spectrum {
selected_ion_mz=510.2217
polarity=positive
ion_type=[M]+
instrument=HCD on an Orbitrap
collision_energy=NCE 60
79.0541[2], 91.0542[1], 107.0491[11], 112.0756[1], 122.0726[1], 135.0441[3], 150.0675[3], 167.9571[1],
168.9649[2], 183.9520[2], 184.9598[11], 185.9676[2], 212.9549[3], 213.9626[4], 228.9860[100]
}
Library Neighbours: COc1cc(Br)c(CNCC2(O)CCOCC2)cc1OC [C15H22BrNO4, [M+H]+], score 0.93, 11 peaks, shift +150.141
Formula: C26H41BrNO4+
Diagnostic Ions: 107.0491 = hydroxybenzyl
Name: Pinaverium
Smiles: COc1cc(Br)c(C[N+]2(CCOCCC3CCC4CC3C4(C)C)CCOCC2)cc1OC
